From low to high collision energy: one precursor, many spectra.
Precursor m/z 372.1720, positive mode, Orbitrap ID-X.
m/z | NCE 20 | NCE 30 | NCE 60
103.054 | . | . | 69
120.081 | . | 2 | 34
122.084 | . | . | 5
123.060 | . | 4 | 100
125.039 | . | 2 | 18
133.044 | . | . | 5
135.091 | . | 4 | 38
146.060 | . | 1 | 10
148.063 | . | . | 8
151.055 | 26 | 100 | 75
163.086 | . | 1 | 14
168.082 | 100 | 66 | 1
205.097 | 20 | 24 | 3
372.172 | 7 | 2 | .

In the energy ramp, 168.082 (C9H11FNO+) starts as the base peak and 123.060 (C8H8F+) ends as it.
adduct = [M+H]+
formula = C20H22FN3O3
smiles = CC(=O)Nc1c(C)cc(NC(=O)NC2COc3ccc(F)cc3C2)cc1C
name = N-(4-{[(6-fluoro-3,4-dihydro-2H-1-benzopyran-3-yl)carbamoyl]amino}-2,6-dimethylphenyl)acetamide
